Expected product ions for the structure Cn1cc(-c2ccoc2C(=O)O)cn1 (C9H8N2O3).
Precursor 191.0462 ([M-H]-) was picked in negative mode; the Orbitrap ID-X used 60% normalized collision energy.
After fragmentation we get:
over 30%: 41.0028, 105.0215, 44.9977 [CHO2-], 117.0340. 5 to 30%: 106.0169, 121.0404, 66.0345 [C4H4N-].
